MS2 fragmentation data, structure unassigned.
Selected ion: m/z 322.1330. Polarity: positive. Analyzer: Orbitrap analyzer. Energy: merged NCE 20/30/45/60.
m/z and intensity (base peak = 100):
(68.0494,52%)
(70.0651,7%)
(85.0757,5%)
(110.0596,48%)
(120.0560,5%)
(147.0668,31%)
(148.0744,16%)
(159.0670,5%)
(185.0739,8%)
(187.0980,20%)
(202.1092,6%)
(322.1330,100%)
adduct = [M+H]+
formula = C14H19N5O2S
groups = amide, tertiary amine, piperazine
smiles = Cc1nnsc1C(=O)N1CCN(Cc2c(C)noc2C)CC1
